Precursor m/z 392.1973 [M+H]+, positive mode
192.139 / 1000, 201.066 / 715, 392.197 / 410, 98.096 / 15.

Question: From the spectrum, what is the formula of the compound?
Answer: C23H25N3O3
Question: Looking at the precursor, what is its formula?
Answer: C23H26N3O3+
Question: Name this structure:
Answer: 2-{3-oxo-3-[4-(phenoxymethyl)piperidin-1-yl]propyl}-3,4-dihydroquinazolin-4-one
Question: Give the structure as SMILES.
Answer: c1cccc(OCC2CCN(C(=O)CCc3nc4ccccc4c(=O)[nH]3)CC2)c1
Question: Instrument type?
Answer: Bruker timsTOF Pro 2
Question: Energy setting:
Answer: 20 eV
Question: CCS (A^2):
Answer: 200.8
